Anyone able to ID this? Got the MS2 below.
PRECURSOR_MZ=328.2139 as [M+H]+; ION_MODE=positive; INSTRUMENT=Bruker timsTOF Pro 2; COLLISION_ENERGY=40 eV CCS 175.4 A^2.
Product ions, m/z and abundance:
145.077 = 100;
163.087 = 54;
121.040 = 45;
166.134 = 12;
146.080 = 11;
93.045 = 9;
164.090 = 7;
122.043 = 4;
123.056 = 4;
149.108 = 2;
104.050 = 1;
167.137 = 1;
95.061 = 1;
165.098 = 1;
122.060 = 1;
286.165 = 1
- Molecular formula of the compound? C18H25N5O
- What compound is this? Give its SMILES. CC(C)Nc1ncccc1C(=O)N1CCC(Cc2cnn(C)c2)C1
